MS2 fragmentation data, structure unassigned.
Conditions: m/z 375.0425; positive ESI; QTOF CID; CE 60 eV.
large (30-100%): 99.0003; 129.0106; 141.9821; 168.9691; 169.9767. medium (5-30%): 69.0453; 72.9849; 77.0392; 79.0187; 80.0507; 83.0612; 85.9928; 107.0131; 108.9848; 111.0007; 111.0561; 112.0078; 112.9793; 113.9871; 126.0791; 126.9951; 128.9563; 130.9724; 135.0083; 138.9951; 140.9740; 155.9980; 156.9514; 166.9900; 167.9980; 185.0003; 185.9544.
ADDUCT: [M+H]+
FORMULA: C14H15ClN2O6S
SMILES: CCc1onc(C)c1NS(=O)(=O)c1cc(OC)c(C(=O)O)cc1Cl
